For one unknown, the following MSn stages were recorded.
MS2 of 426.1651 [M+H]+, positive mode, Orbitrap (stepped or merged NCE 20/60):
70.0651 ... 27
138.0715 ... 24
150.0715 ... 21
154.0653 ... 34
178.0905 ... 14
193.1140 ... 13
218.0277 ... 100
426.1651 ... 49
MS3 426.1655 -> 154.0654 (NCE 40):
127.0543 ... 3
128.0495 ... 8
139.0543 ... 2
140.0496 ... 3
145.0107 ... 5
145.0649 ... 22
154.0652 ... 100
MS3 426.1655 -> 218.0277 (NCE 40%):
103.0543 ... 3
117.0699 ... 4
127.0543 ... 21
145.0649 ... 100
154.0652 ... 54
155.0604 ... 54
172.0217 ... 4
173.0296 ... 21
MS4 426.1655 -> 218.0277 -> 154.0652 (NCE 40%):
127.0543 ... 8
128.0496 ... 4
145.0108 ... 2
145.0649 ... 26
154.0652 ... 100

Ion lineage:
C23H25FN3O2S+ -(C12H17FN2O2S)-> C11H8N+
C23H25FN3O2S+ -(C12H17FN2)-> C11H8NO2S+ -(O2S)-> C11H8N+
FORMULA	C23H24FN3O2S
NAME	Fananserin
SMILES	O=S1(=O)c2cccc3cccc(c23)N1CCCN1CCN(c2ccc(F)cc2)CC1
